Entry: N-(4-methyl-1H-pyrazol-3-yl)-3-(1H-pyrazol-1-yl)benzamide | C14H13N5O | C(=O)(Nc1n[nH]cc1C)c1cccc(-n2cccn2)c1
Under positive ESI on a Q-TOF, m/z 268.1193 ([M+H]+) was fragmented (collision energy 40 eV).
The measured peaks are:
89.0388 37
106.0404 162
116.0499 349
118.0655 31
142.0532 110
143.0609 999
145.0761 174
170.0713 31
171.0561 463
182.0729 38
223.0967 35
250.1090 153
